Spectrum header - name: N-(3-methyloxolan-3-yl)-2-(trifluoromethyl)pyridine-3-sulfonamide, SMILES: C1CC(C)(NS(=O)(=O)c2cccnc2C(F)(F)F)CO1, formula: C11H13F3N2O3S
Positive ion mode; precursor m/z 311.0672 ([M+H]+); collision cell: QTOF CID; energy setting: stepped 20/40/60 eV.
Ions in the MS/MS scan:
**30-100%** 311.0677,227.0103,186.9976,103.0295,96.0249
**5-30%** 166.9911,123.0358,85.0654,76.0187
**0-5%** 147.0292,143.0418,127.0231,93.0454,75.0102
